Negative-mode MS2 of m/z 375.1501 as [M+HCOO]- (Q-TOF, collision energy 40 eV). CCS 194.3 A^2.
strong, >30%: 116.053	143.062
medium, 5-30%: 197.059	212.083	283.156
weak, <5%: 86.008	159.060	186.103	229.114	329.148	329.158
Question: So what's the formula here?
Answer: C17H22N4OS
Question: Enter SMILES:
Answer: CC(NC(=O)NC1CCSCC1)c1cccc(-n2ccnc2)c1
